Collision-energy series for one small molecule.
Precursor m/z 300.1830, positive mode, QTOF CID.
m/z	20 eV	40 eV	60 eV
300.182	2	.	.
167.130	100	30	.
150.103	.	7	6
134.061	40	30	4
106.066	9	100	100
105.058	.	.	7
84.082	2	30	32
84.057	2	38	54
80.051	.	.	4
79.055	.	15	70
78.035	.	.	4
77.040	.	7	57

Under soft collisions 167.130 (C8H15N4+) leads; under hard collisions 106.066 (C7H8N+) leads.
adduct	[M+H]+
fragments	167.130 C8H15N4+; 134.061 C8H8NO+; 106.066 C7H8N+; 84.082 C5H10N+; 84.057 C3H6N3+; 77.040 C6H5+
formula	C16H21N5O
name	1-(2-cyclopropyl-1H-pyrrole-3-carbonyl)-2-(5-methyl-1H-1,2,4-triazol-3-yl)piperidine
smiles	C1CCCN(C(=O)c2cc[nH]c2C2CC2)C1c1n[nH]c(C)n1
